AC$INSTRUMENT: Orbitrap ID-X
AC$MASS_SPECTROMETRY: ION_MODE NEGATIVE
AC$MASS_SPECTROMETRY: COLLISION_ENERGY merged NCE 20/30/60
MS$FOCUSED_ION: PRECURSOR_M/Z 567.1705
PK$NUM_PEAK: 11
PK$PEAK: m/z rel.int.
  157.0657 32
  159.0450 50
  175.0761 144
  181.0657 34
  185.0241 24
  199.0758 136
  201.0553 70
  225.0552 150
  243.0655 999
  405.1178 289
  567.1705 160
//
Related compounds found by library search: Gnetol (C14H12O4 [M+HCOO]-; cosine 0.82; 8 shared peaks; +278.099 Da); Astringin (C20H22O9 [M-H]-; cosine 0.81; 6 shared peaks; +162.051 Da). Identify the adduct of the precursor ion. [M-H]-. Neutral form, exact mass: 568.1792. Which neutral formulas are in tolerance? C34H33ClN2S2 (+0.7 ppm), C16H33Cl2F2N10O4P (+1.5 ppm), C26H32O14 (-2.5 ppm), C17H37ClN6O9S2 (+4.5 ppm); 348 CHNOPSFCl formulas within 5 ppm. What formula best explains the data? C26H32O14. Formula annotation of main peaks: 405.1178 C20H21O9-; 243.0655 C14H11O4-; 225.0552 C14H9O3-. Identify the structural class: Phenylpropanoids and polyketides > Stilbenes > Stilbene glycosides. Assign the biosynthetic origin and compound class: Shikimates and Phenylpropanoids / Stilbenoids / Monomeric stilbenes. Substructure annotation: phenol; alcohol; glycoside; benzene ring. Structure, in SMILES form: C(O)C1OC(Oc2cc(O)cc(C=Cc3ccc(OC4OC(CO)C(O)C(O)C4O)cc3O)c2)C(O)C(O)C1O. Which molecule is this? Mulberroside A.
